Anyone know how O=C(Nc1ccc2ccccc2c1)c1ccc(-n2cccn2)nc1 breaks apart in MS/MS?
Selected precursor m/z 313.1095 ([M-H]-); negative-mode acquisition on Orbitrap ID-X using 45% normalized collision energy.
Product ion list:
41.998=4 CNO- | 67.030=73 C3H3N2- | 94.029=5 | 117.045=34 | 142.066=2 C10H8N- | 144.056=100 C8H6N3- | 168.045=4 C11H6NO- | 313.109=10 C19H13N4O-
